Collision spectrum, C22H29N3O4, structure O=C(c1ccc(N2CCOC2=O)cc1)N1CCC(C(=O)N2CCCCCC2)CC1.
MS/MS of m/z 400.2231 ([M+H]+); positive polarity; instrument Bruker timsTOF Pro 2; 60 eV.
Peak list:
146.060;100 117.058;83
190.050;82 91.054;79
118.065;46 116.049;7
92.049;4 77.038;3
90.047;3
Collision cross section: 203.7
